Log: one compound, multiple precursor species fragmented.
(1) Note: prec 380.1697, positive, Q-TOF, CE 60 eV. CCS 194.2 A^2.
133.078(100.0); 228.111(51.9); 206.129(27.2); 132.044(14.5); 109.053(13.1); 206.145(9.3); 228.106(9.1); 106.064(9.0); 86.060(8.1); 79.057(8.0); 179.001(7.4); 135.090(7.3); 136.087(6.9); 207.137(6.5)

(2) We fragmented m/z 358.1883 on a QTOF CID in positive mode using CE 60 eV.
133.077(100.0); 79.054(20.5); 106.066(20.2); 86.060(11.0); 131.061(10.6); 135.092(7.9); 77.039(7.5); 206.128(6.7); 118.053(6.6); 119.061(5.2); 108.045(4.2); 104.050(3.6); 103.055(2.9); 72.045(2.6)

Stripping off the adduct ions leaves 357.1805 from 380.1697 as [M+Na]+, 357.1810 from 358.1883 as [M+H]+.
formula	C18H23N5O3
fragments	from the [M+Na]+ precursor, 133.078 C8H9N2+, 106.064 C5H9NNa+, 86.060 C4H8NO+
smiles	COc1ccnc(C(=O)NC2CCCc3cn(CC(=O)N(C)C)nc32)c1
